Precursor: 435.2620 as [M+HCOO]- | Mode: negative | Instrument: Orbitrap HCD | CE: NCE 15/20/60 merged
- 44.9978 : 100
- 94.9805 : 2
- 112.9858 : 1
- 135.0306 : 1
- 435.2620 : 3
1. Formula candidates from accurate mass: C21H34N4O3 (+1.8 ppm), C21H42O2S2 (+3.0 ppm), C15H35N8O2P (+4.5 ppm); 11 CHNOPSFCl formulas within 5 ppm
2. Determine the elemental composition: C21H34N4O3
3. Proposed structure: COc1ccccc1N1CCC(NC(=O)NCCN2CCOC(C)(C)C2)CC1
